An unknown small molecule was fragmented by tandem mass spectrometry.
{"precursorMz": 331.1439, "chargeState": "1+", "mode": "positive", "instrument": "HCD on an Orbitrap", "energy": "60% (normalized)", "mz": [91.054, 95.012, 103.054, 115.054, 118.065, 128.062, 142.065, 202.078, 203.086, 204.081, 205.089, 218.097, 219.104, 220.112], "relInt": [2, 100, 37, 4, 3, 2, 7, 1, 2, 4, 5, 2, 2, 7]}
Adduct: [M+H]+
Neutral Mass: 330.1368
Precursor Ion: C21H19N2O2+
Formula: C21H18N2O2
Groups: amide, benzene ring, indole, furan
Smiles: O=C(NCC(c1ccccc1)c1c[nH]c2ccccc12)c1ccco1
Name: N-[2-(1H-indol-3-yl)-2-phenylethyl]furan-2-carboxamide
